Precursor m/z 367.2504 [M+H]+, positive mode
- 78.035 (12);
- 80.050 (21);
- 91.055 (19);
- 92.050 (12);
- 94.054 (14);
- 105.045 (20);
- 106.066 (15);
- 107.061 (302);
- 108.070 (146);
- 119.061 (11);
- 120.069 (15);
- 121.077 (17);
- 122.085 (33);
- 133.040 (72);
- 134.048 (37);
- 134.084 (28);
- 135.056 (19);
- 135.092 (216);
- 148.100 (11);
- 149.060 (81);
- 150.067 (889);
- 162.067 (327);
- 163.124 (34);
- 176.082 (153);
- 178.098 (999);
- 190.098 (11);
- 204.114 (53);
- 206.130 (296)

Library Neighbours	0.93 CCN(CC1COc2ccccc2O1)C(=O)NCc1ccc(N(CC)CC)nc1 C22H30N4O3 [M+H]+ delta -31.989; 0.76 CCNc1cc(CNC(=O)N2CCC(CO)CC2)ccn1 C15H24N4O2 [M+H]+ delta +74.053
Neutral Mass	366.2420
Candidate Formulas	C22H30N4O (+3.2 ppm), C22H38S2 (+4.5 ppm), C11H30N10O4 (-5.5 ppm), C15H27FN10 (+7.4 ppm), C14H29F3N8 (-9.8 ppm); 27 CHNOPSFCl formulas within 10 ppm
Formula	C22H30N4O
Fragments	206.130 C11H16N3O+, 178.098 C9H12N3O+, 176.082 C9H10N3O+, 162.067 C8H8N3O+, 150.067 C7H8N3O+, 135.092 C8H11N2+, 108.070 C6H8N2+, 107.061 C6H7N2+
Rdbe	10
Smiles	CCN(CC)c1ccc(CNC(=O)N2CCCC2Cc2ccccc2)cn1
Instrument	Bruker timsTOF Pro 2
Collision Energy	60 eV
Ccs	190.5
